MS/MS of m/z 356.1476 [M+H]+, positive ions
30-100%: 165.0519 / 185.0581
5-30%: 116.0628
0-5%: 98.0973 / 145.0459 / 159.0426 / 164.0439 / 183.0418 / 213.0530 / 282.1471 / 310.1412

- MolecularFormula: C18H20F3NO3
- Precursor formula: C18H21F3NO3+
- Structural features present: carboxylic acid, amide, benzene ring, piperidine, trifluoromethyl
- What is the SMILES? CC1CC(C(=O)O)CN(C(=O)C2(c3cccc(C(F)(F)F)c3)CC2)C1
- Instrument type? Bruker timsTOF Pro 2
- Energy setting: 40 eV
- CCS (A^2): 175.0
